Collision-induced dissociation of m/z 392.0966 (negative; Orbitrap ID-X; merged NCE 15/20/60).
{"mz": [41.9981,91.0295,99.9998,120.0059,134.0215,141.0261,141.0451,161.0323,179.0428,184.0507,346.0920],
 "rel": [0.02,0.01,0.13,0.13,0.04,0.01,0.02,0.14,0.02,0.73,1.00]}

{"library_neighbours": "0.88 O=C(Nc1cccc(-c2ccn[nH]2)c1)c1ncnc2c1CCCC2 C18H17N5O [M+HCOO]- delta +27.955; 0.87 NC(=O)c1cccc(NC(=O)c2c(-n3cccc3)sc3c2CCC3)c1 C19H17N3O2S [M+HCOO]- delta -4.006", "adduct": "[M+HCOO]-", "candidate_formulas": "C13H19ClFN5OS (+0.3 ppm), C16H12F3N5O (-2.9 ppm), C18H16ClF2N3 (-4.9 ppm); 43 CHNOPSFCl formulas within 5 ppm", "formula": "C16H12F3N5O", "fragments": "184.0507 C10H6N3O-; 161.0323 C6H4F3N2-", "rdbe": "12", "smiles": "C(F)(F)(F)c1cc(C(=O)Nc2cccc(-c3ccn[nH]3)c2)nc(C)n1"}
